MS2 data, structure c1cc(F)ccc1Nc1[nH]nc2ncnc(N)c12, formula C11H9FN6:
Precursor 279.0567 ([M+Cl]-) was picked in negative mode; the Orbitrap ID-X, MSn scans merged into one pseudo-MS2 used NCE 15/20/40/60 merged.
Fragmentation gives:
50.0034 (5), 110.0410 (9, C6H5FN-), 121.0393 (4), 135.0363 (18), 186.0470 (4), 213.0578 (5, C11H6FN4-), 216.0685 (48), 243.0791 (100, C11H8FN6-)
